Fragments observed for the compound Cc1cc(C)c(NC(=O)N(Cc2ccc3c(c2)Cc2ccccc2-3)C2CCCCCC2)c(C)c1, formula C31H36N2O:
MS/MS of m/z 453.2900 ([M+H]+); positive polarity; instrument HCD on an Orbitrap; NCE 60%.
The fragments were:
Peak m/z: 178.0782,179.0857
I: 7,100
ann: C14H10+,C14H11+
